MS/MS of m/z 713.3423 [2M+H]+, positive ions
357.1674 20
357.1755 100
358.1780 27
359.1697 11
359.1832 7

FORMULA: C19H24N4OS
FRAGMENTS: 357.1755 C19H25N4OS+
INSTRUMENT: Bruker timsTOF Pro 2
COLLISION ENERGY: 20 eV
CCS: 269.2
